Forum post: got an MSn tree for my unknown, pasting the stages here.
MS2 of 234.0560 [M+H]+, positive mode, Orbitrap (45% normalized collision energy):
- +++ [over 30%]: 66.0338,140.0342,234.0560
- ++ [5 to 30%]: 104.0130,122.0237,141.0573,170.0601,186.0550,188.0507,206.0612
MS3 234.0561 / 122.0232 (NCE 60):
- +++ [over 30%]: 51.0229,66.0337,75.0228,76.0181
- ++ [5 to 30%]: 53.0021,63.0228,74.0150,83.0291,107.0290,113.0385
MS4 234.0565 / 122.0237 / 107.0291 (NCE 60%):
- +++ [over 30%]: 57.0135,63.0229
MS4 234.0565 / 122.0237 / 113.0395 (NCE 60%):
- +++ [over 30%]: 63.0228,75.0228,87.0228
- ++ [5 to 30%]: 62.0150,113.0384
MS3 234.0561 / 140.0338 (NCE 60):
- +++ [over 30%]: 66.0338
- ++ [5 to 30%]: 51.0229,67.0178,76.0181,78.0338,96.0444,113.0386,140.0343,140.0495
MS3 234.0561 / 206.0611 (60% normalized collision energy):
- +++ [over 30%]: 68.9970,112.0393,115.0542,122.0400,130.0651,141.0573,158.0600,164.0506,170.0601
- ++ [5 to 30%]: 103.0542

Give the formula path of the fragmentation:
C12H9FNO3+, minus C6H5FO gives C6H4NO2+
C12H9FNO3+, minus C6H3F gives C6H6NO3+
C12H9FNO3+, minus CO gives C11H9FNO2+
Formula: C12H8FNO3
Smiles: O=C(O)c1ccnc(Oc2ccccc2F)c1
